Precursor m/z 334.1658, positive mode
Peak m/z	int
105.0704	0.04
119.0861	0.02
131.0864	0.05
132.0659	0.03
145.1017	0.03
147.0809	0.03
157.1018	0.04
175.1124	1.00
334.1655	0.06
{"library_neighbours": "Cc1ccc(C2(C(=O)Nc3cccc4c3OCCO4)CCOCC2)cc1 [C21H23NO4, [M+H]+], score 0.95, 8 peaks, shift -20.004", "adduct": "[M+H]+", "formula": "C18H23NO5", "groups": "carboxylic acid, amide, benzene ring, morpholine", "smiles": "Cc1ccc(C2(C(=O)N3CCOC(C(=O)O)C3)CCOCC2)cc1", "instrument": "Bruker timsTOF Pro 2", "collision_energy": "20 eV", "ccs": "170.0"}
